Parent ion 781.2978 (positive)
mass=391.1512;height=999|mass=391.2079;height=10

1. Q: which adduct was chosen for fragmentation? [2M+H]+
2. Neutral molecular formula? C20H18N6O3
3. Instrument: Bruker timsTOF Pro 2
4. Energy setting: 20/40/60 eV combined
5. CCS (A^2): 267.8
